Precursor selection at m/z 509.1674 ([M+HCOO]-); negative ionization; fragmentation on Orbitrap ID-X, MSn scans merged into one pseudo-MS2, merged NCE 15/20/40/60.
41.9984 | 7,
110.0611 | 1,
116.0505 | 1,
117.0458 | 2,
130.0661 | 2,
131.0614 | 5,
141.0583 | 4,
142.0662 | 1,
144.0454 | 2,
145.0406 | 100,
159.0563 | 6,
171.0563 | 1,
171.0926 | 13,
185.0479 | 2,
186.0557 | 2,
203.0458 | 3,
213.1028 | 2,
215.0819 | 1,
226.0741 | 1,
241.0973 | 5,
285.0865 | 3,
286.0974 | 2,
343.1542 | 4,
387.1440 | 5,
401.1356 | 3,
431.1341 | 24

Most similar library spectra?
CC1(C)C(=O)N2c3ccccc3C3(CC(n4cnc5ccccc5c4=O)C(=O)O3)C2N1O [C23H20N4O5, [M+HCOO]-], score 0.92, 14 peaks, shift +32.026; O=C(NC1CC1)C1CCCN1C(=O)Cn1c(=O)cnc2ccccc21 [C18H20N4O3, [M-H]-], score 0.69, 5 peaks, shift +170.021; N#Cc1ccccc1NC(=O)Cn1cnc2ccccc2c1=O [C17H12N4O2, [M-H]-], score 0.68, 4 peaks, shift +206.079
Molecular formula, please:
C24H24N4O6
Q: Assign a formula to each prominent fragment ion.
431.1341 C23H19N4O5-; 171.0926 C11H11N2-; 159.0563 C9H7N2O-; 145.0406 C8H5N2O-; 41.9984 CNO-
Which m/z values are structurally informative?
41.9984 = cyanate
What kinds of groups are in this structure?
ester; lactam; alcohol; methoxy; benzene ring; pyrimidine
Output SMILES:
COC(=O)C(CC1(O)c2ccccc2N2C(=O)C(C)(C)N(O)C21)n1cnc2ccccc2c1=O
Name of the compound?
Tryptoquivaline R
